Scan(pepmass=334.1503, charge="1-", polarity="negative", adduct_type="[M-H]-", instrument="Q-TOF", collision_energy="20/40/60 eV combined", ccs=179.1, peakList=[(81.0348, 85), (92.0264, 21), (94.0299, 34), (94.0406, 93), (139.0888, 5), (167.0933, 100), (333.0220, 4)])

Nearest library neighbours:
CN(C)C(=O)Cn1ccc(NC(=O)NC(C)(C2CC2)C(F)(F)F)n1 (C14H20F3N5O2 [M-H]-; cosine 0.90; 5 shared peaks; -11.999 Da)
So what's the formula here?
C13H20F3N5O2
Major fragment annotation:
167.0933 C7H11N4O-; 94.0406 C4H4N3-; 94.0299 C5H4NO-; 81.0348 C5H5O-
What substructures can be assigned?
amide; urea; pyrazole; trifluoromethyl
SMILES:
CCC(C)(NC(=O)Nc1ccn(CC(=O)N(C)C)n1)C(F)(F)F
